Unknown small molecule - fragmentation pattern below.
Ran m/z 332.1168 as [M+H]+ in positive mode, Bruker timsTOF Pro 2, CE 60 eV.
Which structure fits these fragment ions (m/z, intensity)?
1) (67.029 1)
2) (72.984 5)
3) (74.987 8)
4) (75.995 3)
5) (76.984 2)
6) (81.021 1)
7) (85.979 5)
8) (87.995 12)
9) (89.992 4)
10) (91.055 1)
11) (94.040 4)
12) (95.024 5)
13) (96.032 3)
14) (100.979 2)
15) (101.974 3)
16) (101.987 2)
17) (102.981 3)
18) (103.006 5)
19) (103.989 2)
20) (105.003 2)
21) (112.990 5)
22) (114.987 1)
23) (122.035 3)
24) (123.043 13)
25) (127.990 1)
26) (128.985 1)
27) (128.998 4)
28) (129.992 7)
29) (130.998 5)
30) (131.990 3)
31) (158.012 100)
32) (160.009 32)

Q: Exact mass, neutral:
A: 331.1088
Q: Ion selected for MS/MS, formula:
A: C17H19ClN3O2+
Q: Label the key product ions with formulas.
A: 158.012 C5H5ClN3O+; 129.992 C4H3ClN2O+; 122.035 C5H4N3O+; 112.990 C4H2ClN2+; 103.006 C3H4ClN2+; 95.024 C4H3N2O+; 94.040 C4H4N3+
Q: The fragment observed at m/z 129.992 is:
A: C4H3ClN2O+
Q: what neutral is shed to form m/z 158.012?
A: C12H14O
Q: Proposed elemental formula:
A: C17H18ClN3O2
Q: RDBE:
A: 10
Q: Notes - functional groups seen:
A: aniline nitrogen, benzene ring, aryl chloride
Q: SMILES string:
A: CCOc1ccc(C2=CCN(c3cn[nH]c(=O)c3Cl)CC2)cc1
Q: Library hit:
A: 4-chloro-5-[4-(4-ethoxyphenyl)-1,2,3,6-tetrahydropyridin-1-yl]-2,3-dihydropyridazin-3-one
